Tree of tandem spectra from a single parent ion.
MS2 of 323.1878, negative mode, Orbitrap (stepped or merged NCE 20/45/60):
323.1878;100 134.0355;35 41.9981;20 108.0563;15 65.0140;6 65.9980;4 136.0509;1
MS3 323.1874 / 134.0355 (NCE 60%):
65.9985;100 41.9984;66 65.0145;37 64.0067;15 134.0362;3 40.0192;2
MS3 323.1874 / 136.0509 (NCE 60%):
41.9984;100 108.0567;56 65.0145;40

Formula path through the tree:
C19H23N4O-, minus C13H19N gives C6H4N3O-
C19H23N4O-, minus C13H17N gives C6H6N3O-
Fragmented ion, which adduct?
[M-H]-
Which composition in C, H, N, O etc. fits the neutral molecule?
C19H24N4O
Write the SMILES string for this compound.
Cc1nnccc1NC(=O)N1CCC(CCc2ccccc2)CC1
